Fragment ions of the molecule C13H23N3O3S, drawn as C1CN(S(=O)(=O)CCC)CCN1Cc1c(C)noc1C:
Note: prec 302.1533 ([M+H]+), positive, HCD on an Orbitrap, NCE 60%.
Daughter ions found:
43.018 75, 68.050 1000, 83.061 20, 85.076 22, 86.084 24, 110.060 179
